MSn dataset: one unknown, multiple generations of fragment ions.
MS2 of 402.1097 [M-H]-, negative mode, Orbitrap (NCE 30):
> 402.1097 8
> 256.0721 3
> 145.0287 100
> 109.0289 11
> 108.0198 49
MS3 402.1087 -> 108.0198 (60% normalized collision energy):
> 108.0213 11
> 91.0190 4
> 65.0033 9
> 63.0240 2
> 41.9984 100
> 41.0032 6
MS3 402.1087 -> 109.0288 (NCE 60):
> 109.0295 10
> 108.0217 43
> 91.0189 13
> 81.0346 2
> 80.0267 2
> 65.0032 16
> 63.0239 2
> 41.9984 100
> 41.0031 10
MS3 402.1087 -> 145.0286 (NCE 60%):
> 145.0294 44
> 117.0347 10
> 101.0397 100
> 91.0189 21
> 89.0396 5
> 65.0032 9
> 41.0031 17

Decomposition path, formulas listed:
C22H16N3O5- -(C18H14O4)-> C4H2N3O-
C22H16N3O5- -(C16H11N3O3)-> C6H5O2-
C22H16N3O5- -(C13H11N3O3)-> C9H5O2-
- State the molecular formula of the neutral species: C22H17N3O5
- Structure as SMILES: c1nn(CC2COc3ccccc3O2)cc1NC(=O)c1cc(=O)c2ccccc2o1
